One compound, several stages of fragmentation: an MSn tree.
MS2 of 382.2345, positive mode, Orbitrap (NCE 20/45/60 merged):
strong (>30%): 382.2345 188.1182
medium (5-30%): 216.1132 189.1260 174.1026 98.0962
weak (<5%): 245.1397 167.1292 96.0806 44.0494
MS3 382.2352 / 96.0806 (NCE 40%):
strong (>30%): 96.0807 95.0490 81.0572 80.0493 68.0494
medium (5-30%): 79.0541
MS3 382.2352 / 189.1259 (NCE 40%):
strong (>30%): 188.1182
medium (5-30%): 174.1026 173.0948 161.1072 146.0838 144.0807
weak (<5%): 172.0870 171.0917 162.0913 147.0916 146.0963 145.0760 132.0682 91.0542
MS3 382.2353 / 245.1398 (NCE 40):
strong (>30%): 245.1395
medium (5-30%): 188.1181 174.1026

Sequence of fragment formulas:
C20H28N7O+, minus C14H18N6O gives C6H10N+
C20H28N7O+, minus C9H13N4O gives C11H15N3+
C20H28N7O+, minus C7H11N3 gives C13H17N4O+
Adduct: [M+H]+
Formula: C20H27N7O
Smiles: Cc1nc2c(c(C)nn2C)c(C)c1CC(=O)N1CCCC(Cn2ccnn2)C1
